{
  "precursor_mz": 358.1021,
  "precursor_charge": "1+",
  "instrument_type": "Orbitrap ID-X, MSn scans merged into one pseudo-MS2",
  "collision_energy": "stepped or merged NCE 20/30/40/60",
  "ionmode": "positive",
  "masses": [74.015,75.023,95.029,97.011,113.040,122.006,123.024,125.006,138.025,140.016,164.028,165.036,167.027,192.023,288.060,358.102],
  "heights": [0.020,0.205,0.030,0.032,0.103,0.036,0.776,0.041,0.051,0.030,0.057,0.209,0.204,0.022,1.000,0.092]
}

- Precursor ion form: [M+H]+
- Which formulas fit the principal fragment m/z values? 288.060 C14H11FN3OS+, 123.024 C7H4FO+, 75.023 C6H3+
- m/z 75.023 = C6H3+
- The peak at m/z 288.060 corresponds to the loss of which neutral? C4H6O
- What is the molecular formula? C18H16FN3O2S
- Propose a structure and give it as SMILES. CCCC(=O)Nc1nc2ccc(NC(=O)c3ccccc3F)cc2s1
- So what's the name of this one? N-[2-(butyrylamino)-1,3-benzothiazol-6-yl]-2-fluorobenzamide
